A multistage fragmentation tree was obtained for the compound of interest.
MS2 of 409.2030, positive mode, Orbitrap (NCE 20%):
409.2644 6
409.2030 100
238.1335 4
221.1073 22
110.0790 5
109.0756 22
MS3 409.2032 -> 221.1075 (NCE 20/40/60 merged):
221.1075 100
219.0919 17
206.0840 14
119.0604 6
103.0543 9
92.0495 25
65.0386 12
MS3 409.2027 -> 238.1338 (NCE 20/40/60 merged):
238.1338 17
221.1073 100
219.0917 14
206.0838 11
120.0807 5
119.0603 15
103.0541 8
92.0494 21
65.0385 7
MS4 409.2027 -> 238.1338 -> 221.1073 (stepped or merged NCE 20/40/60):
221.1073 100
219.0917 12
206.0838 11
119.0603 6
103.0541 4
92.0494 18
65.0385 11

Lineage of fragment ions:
C26H25N4O+ -(C11H12N2O)-> C15H13N2+
C26H25N4O+ -(C11H9NO)-> C15H16N3+ -(H3N)-> C15H13N2+
What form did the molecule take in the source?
[M+H]+
Formula:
C26H24N4O
Candidate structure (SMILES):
O=C(CCn1ccc2ccccc21)NC(Cc1ccccc1)c1nc2ccccc2[nH]1
